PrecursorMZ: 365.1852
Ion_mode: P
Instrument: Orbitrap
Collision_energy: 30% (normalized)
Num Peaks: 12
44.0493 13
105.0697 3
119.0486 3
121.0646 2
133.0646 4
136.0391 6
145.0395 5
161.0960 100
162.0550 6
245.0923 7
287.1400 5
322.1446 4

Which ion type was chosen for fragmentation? [M+H]+
Candidate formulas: C17H33ClN2S2 (+1.5 ppm), C22H24N2O3 (-2.1 ppm), C13H26FN6O3P (-2.4 ppm), C20H23F3N2O (+4.6 ppm); 30 CHNOPSFCl formulas within 5 ppm
Candidate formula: C22H24N2O3
Translate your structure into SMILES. COc1ccccc1C1(CNC(=O)C2CN(C)C(=O)c3ccccc32)CC1
